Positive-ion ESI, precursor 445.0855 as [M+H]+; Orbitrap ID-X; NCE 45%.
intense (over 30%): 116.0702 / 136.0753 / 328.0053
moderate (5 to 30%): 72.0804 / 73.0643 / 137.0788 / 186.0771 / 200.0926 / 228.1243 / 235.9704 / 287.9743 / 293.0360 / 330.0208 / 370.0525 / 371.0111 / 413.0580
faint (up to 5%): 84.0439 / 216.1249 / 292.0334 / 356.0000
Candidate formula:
C15H21IN6O2
SMILES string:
COC(=O)NC(C)CNc1nccc(-c2cn(C(C)C)nc2I)n1
